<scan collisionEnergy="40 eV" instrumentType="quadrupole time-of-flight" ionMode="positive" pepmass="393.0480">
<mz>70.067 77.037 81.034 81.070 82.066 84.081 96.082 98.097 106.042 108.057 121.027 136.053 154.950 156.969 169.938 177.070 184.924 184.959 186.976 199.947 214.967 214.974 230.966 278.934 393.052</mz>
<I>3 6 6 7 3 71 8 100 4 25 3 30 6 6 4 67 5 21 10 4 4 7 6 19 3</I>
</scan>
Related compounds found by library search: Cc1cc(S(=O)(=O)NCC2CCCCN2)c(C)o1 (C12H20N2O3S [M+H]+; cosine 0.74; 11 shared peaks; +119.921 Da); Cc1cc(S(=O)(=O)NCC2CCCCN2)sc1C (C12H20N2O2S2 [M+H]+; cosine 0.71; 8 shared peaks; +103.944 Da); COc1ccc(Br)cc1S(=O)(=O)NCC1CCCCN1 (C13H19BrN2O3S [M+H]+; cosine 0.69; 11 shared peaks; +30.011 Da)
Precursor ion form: [M+H]+
Elemental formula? C14H21BrN2O4S
Interpret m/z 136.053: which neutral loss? C6H14BrN2O2S
Give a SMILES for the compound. COc1cc(OC)c(S(=O)(=O)NCC2CCCCN2)cc1Br
